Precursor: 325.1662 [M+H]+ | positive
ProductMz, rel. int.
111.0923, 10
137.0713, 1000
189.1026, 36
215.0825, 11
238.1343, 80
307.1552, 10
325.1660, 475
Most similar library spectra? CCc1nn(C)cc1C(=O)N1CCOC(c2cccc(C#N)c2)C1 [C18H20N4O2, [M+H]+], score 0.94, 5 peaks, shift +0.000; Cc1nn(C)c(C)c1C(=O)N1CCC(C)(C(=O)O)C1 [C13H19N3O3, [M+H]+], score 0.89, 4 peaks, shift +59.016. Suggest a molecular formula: C18H20N4O2. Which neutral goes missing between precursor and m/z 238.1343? C3H5NO2. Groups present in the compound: amide, nitrile, benzene ring, morpholine, pyrazole. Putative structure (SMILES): CC(C)c1[nH]ncc1C(=O)N1CCOC(c2cccc(C#N)c2)C1. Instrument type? Bruker timsTOF Pro 2. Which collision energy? 20 eV. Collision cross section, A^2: 180.9.
